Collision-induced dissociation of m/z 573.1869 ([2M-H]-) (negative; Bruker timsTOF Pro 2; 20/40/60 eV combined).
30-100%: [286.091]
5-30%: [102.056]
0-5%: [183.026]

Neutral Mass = 287.0969
Formula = C13H15F2NO4
Precursor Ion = C26H29F4N2O8-
Smiles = c1cc(OC(F)F)ccc1CC(=O)NCC(C)C(=O)O
